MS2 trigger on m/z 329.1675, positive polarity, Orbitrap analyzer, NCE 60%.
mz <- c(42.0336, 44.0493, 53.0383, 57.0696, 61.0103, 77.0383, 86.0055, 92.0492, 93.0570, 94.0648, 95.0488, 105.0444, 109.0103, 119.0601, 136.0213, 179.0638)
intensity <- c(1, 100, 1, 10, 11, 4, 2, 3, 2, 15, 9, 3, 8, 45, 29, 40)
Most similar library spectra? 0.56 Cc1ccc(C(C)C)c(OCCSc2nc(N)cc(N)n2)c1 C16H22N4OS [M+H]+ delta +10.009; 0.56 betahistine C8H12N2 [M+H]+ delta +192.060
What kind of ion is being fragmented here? [M+H]+
Formula: C19H24N2OS
Is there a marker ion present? 77.0383 = phenyl; 57.0696 = butyl cation
Proposed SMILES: CC(C)(C)c1ccc(OCCNC(=S)Nc2ccccc2)cc1
